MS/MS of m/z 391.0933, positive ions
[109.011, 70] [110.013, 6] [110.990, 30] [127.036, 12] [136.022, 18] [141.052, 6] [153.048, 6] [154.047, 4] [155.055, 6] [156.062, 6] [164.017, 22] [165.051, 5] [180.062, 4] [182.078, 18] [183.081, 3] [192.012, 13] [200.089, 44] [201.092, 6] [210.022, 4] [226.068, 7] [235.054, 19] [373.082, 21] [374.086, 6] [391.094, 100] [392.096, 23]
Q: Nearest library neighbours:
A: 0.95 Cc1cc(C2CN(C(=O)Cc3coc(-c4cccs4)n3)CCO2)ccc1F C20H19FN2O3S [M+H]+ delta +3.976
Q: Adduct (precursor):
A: [M+H]+
Q: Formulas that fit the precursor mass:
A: C19H16F2N2O3S (+2.7 ppm), C10H15F4N6O4P (+8.1 ppm), C18H24Cl2O3S (+9.5 ppm); 194 CHNOPSFCl formulas within 10 ppm
Q: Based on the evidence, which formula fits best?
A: C19H16F2N2O3S
Q: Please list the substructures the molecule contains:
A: amide, benzene ring, morpholine, thiophene, aryl fluoride
Q: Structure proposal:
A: N1(C(=O)Cc2coc(-c3cccs3)n2)CCOC(c2ccc(F)cc2F)C1
Q: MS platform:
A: Bruker timsTOF Pro 2
Q: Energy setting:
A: 20/40/60 eV combined
Q: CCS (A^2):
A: 192.1
